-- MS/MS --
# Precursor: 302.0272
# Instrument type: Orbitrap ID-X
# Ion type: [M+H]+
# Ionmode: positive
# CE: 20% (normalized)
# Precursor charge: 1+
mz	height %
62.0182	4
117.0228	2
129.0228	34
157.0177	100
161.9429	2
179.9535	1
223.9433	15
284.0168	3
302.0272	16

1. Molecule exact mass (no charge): 301.0200
2. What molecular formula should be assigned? C10H9ClFN5OS
3. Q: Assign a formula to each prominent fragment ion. 157.0177 C4H5N4OS+, 129.0228 C3H5N4S+
4. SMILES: Nc1nc(SCC(=O)Nc2ccc(F)c(Cl)c2)n[nH]1
